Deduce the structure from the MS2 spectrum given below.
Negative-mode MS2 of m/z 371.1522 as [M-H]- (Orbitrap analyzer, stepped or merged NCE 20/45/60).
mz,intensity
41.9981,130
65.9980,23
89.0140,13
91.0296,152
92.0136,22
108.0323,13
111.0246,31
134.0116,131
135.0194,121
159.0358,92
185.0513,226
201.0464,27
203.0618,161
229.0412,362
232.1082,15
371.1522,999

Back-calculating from [M-H]-, 371.1522 + 1.0073 yields a neutral mass of 372.1595 Da.
Within 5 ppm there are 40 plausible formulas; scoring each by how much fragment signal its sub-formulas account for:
C19H21FN4O3 -0.8 ppm, 100%
C10H23F2N8O3P -1.1 ppm, 85%
C20H25N2O3P -2.2 ppm, 76%
C12H21FN10OS -2.6 ppm, 82%
C19H21FN4O3 is favoured by the fragmentation data (-0.8 ppm; RDBE 11).
Annotated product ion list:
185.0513 C11H6FN2-, loss of C8H14N2O3
135.0194 C6H3N2O2-, loss of C13H17FN2O
134.0116 C6H2N2O2-, loss of C13H18FN2O
91.0296 C5H3N2-, loss of C14H17FN2O3
41.9981 CNO-, loss of C18H20FN3O2; cyanate
Compound: O=C(Nc1ccc(Oc2ccc(F)cc2)nc1)N1CCN2CCOCC2C1; Formula: C19H21FN4O3
